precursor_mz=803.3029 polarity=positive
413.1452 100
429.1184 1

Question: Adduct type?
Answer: [2M+Na]+
Question: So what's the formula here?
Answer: C21H21F3N2O2
Question: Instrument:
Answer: Bruker timsTOF Pro 2
Question: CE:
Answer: 20/40/60 eV combined
Question: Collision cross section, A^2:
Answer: 272.8
